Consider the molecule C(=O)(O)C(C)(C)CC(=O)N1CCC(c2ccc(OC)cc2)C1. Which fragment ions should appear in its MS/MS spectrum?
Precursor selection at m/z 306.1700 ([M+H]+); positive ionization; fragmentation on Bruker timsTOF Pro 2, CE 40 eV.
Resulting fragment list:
Mz:91.0550; int:12; ion:C7H7+ | Mz:107.0499; int:8; ion:C7H7O+ | Mz:119.0497; int:9; ion:C8H7O+ | Mz:121.0654; int:20; ion:C8H9O+ | Mz:135.0447; int:11; ion:C8H7O2+ |
Mz:146.0732; int:17; ion:C10H10O+ | Mz:161.0968; int:100; ion:C11H13O+ | Mz:204.1025; int:9; ion:C12H14NO2+
